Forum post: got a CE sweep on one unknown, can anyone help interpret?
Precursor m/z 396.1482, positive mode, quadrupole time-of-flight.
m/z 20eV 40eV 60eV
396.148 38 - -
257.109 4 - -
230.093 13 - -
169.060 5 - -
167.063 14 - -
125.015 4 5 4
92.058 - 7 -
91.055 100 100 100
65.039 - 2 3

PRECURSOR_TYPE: [M+H]+. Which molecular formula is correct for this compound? C22H22ClN3O2. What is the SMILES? CC(C)C(NC(=O)c1ccc(=O)n(Cc2ccccc2)n1)c1ccc(Cl)cc1.
